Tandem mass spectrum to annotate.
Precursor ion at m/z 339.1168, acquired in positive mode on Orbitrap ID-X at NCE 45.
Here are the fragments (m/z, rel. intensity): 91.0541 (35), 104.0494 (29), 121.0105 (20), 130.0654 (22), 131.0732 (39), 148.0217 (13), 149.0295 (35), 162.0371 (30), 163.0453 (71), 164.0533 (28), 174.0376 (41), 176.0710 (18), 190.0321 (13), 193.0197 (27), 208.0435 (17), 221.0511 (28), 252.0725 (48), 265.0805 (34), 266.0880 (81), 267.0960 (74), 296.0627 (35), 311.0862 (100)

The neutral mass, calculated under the [M+H]+ assumption, is 339.1168 - 1.0073 = 338.1095 Da.
Mass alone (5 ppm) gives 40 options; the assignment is C19H18N2O2S, error +1.8 ppm, RDBE 12.
Here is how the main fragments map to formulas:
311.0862 C17H15N2O2S+, loss of ethylene (C2H4)
267.0960 C16H15N2S+, loss of C3H4O2
266.0880 C16H14N2S+, loss of C3H5O2
252.0725 C15H12N2S+, loss of C4H7O2
174.0376 C10H8NS+, loss of C9H11NO2
131.0732 C9H9N+, loss of C10H10NO2S
91.0541 C7H7+, loss of C12H12N2O2S
Fragment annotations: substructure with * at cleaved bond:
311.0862 *OC(=O)c1ccc(N(C)c2csc(-c3ccccc3)n2)cc1
267.0960 *c1ccc(N(C)c2csc(-c3ccccc3)n2)cc1
266.0880 *c1ccc(N(C)c2csc(-c3ccccc3)n2)cc1
252.0725 *c1ccc(N(*)c2csc(-c3ccccc3)n2)cc1
The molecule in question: Neuropathiazol (C19H18N2O2S), SMILES CCOC(=O)c1ccc(N(C)c2csc(-c3ccccc3)n2)cc1.
Alternative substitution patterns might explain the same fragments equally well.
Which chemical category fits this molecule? Organonitrogen compounds / Amines
